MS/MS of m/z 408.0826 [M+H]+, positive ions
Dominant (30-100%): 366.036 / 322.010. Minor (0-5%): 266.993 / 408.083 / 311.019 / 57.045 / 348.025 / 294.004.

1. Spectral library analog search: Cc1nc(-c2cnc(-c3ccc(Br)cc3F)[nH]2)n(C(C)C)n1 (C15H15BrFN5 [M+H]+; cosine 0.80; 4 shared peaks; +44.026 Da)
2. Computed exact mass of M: 407.0757
3. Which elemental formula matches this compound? C17H19BrFN5O
4. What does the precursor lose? C3H6 (propene) to 366.036
5. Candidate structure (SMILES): Cc1nc(-c2cn(CCO)c(-c3ccc(Br)cc3F)n2)n(C(C)C)n1
6. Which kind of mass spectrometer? Orbitrap ID-X
7. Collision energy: NCE 45
